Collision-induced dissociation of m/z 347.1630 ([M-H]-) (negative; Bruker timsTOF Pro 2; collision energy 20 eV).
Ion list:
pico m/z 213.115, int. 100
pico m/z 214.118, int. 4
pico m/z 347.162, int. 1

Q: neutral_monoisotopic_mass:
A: 348.1699
Q: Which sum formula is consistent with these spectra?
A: C19H20N6O
Q: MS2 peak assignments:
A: 213.115 C12H13N4-
Q: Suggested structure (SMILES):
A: Cc1cc(NC(=O)N2CCCC2c2nc(-c3ccccc3)n[nH]2)ccn1
